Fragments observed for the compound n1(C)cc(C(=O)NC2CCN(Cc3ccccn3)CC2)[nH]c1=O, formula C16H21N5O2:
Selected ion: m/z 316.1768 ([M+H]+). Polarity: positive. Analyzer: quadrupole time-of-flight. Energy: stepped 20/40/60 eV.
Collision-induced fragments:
316.177 100 <C16H22N5O2+>
175.123 38 <C11H15N2+>
121.076 29 <C7H9N2+>
92.050 25 <C6H6N+>
125.035 21 <C5H5N2O2+>
192.150 15 <C11H18N3+>
218.129 11 <C12H16N3O+>
144.081 5 <C10H10N+>
83.073 5 <C5H9N+>
68.049 4 <C4H6N+>
208.108 4 <C10H14N3O2+>
173.108 4 <C11H13N2+>
CCS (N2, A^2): 179.0
